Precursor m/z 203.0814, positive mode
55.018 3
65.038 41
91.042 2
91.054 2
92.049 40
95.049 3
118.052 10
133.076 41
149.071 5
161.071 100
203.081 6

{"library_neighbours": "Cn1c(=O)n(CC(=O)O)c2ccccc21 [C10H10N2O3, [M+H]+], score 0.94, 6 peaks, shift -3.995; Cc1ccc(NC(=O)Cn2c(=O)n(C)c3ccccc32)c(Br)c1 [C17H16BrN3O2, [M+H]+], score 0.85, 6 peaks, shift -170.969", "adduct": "[M+H-H2O]+", "formula": "C11H12N2O3", "groups": "carboxylic acid, benzene ring, imidazole", "smiles": "Cn1c(=O)n(CCC(=O)O)c2ccccc21", "instrument": "Orbitrap ID-X, MSn scans merged into one pseudo-MS2", "collision_energy": "stepped or merged NCE 20/30/40/60"}
